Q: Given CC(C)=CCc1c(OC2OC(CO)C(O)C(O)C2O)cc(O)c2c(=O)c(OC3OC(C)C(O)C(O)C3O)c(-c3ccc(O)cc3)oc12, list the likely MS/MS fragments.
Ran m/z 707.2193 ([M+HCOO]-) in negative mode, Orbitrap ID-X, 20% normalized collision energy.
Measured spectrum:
Abundant [> 30 %]: m/z 661.214
Less abundant [5–30 %]: m/z 353.102 / 499.161 / 515.157
